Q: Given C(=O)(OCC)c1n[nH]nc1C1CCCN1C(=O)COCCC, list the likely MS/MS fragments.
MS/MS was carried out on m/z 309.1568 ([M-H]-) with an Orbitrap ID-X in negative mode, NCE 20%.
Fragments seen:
Minor, <5% | 113.035
Intermediate, 5-30% | 209.104 [C9H13N4O2-]
Dominant, >30% | 309.157 [C14H21N4O4-]
